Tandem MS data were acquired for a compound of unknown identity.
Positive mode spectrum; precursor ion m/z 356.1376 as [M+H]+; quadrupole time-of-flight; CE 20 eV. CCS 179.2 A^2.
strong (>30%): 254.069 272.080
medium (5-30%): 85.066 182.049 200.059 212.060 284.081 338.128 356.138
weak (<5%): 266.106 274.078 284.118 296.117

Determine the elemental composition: C16H22ClN3O4
Propose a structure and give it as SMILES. C1(N(CCC(=O)O)C(=O)c2nc(C(C)C)ncc2Cl)CCOCC1
